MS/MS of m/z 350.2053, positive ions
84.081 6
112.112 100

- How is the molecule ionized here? [M+H]+
- Give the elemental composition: C16H26F3N3O2
- Ion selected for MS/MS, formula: C16H27F3N3O2+
- What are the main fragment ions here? 112.112 C7H14N+, 84.081 C5H10N+
- Which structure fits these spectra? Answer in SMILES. CCN1CCCCC1C(=O)NCC1CCN(C(=O)C(F)(F)F)CC1
- Which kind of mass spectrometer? Bruker timsTOF Pro 2
- CE: 40 eV
- Collision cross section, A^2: 172.9
